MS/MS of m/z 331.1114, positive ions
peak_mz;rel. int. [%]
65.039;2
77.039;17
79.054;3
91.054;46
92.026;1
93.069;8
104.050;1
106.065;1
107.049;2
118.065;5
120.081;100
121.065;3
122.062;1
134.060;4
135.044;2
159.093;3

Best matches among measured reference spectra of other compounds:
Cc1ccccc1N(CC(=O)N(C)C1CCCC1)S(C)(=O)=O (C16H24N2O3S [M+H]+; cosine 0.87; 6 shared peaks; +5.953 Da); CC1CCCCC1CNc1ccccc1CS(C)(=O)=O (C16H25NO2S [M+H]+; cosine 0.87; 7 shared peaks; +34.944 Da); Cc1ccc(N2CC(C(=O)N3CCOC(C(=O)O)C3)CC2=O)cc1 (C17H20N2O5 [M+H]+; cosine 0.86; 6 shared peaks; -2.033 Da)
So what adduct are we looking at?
[M+H]+
Provide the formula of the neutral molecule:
C17H18N2O3S
Identify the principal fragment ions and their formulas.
159.093 C10H11N2+, 120.081 C8H10N+, 118.065 C8H8N+, 93.069 C7H9+, 91.054 C7H7+, 79.054 C6H7+, 77.039 C6H5+
What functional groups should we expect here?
methoxy; aniline nitrogen; nitrile; sulfonamide; benzene ring
What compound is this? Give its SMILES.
COc1ccccc1S(=O)(=O)N(CCC#N)c1cccc(C)c1
Instrument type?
Bruker timsTOF Pro 2
CE:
60 eV
CCS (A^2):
173.2
